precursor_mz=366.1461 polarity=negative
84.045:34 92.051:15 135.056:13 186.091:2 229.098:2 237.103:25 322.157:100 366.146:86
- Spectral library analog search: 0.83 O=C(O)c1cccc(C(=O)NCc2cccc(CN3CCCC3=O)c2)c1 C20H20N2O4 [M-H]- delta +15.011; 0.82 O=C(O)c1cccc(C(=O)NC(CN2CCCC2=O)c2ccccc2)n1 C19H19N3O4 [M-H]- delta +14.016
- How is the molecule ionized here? [M-H]-
- Possible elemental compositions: C20H21N3O4 (+0.5 ppm), C16H17N9O2 (+7.8 ppm), C20H22ClN5 (-8.2 ppm), C11H24F3N3O7 (-8.9 ppm), C15H19F2N7O2 (-9.4 ppm); 74 CHNOPSFCl formulas within 10 ppm
- Identify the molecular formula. C20H21N3O4
- SMILES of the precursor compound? Cc1ncc(C(=O)O)cc1C(=O)NCc1ccc(CN2CCCC2=O)cc1
- Instrument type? Bruker timsTOF Pro 2
- Which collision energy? 20/40/60 eV combined
- Collision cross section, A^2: 187.2
